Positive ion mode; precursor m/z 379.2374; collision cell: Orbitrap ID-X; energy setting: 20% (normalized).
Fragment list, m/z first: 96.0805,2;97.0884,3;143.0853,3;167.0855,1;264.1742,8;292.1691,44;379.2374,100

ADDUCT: [M+H]+
FORMULA: C24H30N2O2
SMILES: c1ccccc1C1(c2ccccc2)C(=O)N(CC)CC1CCN1CCOCC1
NAME: doxapram
